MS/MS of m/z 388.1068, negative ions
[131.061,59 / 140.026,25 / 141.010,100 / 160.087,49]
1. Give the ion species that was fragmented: [M+HCOO]-
2. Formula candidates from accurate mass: C18H18ClN3O2 (-0.5 ppm), C11H18ClN9S (-2.5 ppm), C14H19FN3O4P (-3.3 ppm); 31 CHNOPSFCl formulas within 5 ppm
3. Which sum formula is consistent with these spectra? C18H18ClN3O2
4. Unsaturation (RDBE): 11
5. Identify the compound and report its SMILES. Cc1cc(Cl)ccc1OCC(=O)NCCc1nc2ccccc2[nH]1
6. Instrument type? Orbitrap ID-X
7. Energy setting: 60% (normalized)
